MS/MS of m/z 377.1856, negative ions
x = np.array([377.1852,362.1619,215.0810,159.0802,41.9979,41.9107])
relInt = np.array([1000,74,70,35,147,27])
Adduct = [M-H]-
Candidate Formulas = C16H31N2O6P (+2.4 ppm), C19H22N8O (+3.2 ppm), C21H28F2N2S (-3.3 ppm), C23H26N2O3 (-3.9 ppm), C13H29F3N4O3S (+4.3 ppm); 31 CHNOPSFCl formulas within 5 ppm
Formula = C23H26N2O3
Diagnostic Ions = 41.9979 = cyanate
Class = Organoheterocyclic compounds > Indoles and derivatives > Indoles
Smiles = COc1ccc2[nH]cc(CCNC(=O)C3(c4ccccc4)CCOCC3)c2c1
Instrument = Orbitrap ID-X
Collision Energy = NCE 20%
